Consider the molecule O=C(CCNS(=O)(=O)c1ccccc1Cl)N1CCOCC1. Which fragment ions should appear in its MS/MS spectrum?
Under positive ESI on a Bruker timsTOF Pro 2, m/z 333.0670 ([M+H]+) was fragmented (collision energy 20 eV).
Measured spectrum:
>30%:
333.0674 [C13H18ClN2O4S+]; 88.0758 [C4H10NO+]; 203.9887 [C7H7ClNO2S+]
5-30%:
142.0869 [C7H12NO2+]
<5%:
245.9999 [C9H9ClNO3S+]; 174.9627 [C6H4ClO2S+]; 158.9667 [C6H4ClOS+]; 155.0826 [C7H11N2O2+]
Ion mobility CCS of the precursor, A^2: 170.0
